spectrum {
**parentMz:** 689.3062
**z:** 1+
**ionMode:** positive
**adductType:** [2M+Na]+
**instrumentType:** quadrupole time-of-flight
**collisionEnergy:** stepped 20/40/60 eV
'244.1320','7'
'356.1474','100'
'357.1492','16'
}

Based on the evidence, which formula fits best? C18H23NO5. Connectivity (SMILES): COc1ccc(C2(CNC(=O)C3CC3C(=O)O)CCOCC2)cc1.
